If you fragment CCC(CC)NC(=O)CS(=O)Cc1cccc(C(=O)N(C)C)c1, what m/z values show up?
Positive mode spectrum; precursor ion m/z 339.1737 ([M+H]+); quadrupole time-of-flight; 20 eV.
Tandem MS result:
> 30 %:
163.0998 / 339.1749
5–30 %:
119.0499 / 162.0925 / 194.0641
≤ 5 %:
149.0063 / 180.1029 / 251.0857 / 269.0966 / 294.1166
